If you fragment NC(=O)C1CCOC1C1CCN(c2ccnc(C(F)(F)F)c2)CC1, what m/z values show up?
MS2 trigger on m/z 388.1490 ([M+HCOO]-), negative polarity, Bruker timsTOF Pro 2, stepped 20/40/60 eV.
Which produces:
Peak | mz | rel_int | label
----- | ----- | ----- | -----
1 | 161.0330 | 52 | C6H4F3N2-
2 | 269.1267 | 7 | C14H16F3N2-
3 | 299.1370 | 5 | C15H18F3N2O-
4 | 312.1333 | 3 | C15H17F3N3O-
5 | 342.1426 | 100 | C16H19F3N3O2-
6 | 388.1489 | 4 | 
